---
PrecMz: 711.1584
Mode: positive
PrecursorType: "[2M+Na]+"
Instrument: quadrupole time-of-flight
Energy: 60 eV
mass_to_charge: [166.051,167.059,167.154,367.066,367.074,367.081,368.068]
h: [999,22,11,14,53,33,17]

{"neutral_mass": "344.0831", "formula": "C17H16N2O4S", "smiles": "c12ncccc1cccc2NS(=O)(=O)c1cc(OC)ccc1OC"}
